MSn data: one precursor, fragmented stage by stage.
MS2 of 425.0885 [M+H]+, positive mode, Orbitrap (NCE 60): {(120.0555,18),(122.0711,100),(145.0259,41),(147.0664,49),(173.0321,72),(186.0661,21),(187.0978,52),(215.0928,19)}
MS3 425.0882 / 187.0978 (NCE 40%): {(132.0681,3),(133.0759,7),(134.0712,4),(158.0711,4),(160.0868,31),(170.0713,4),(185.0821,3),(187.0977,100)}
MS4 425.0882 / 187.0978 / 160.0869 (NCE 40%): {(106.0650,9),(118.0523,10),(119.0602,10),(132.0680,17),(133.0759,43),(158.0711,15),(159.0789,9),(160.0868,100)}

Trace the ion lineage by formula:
C18H16F3N4O3S+, minus C8H5F3O3S gives C10H11N4+, minus CHN gives C9H10N3+
Question: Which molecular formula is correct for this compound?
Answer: C18H15F3N4O3S
Question: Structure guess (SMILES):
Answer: O=S(=O)(NCCn1ccn2nc(-c3ccco3)cc12)c1ccc(C(F)(F)F)cc1
